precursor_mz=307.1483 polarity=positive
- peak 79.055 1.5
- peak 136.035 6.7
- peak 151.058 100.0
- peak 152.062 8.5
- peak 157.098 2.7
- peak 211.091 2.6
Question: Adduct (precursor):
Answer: [M+H]+
Question: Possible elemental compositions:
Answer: C11H17F3N6O (-1.9 ppm), C16H22N2O2S (+2.7 ppm), C7H21F2N6O3P (+9.6 ppm); 34 CHNOPSFCl formulas within 10 ppm
Question: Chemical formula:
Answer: C16H22N2O2S
Question: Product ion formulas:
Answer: 151.058 C9H11S+, 136.035 C8H8S+
Question: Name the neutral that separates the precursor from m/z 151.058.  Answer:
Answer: C7H12N2O2
Question: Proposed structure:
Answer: N(C(=O)NC(C)c1ccccc1SC)C1C=CC(CO)C1
Question: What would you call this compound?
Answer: 3-[(1S,4R)-4-(hydroxymethyl)cyclopent-2-en-1-yl]-1-[(1S)-1-[2-(methylsulfanyl)phenyl]ethyl]urea
Question: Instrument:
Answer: Bruker timsTOF Pro 2
Question: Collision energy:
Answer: 20 eV
Question: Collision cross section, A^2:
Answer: 170.8
